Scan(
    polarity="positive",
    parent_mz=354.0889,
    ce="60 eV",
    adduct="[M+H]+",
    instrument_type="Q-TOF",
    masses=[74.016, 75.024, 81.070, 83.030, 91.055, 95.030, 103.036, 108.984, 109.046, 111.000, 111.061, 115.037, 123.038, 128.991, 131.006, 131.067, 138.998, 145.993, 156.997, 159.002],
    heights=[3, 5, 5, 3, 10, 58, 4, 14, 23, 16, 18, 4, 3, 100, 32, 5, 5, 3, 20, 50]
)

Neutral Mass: 353.0806
Precursor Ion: C15H17ClF4NO2+
Fragments: 131.006 C6H5ClF+; 128.991 C6H3ClF+; 111.061 C7H8F+; 108.984 C6H2Cl+; 95.030 C6H4F+
Formula: C15H16ClF4NO2
Rdbe: 6
Groups: amide, benzene ring, trifluoromethyl, aryl fluoride, aryl chloride
Smiles: O=C(COc1ccc(F)cc1Cl)NC1CCCC(C(F)(F)F)C1
